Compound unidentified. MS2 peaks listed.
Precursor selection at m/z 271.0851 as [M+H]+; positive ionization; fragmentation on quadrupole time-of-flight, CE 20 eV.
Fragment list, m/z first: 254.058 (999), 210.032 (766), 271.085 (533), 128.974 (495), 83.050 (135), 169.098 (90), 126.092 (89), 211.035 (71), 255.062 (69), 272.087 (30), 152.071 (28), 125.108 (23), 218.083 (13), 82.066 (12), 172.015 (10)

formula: C12H15ClN2O3
smiles: NC(=O)CC1CCN(C(=O)c2ccc(Cl)o2)CC1
name: 2-[1-(5-chlorofuran-2-carbonyl)piperidin-4-yl]acetamide
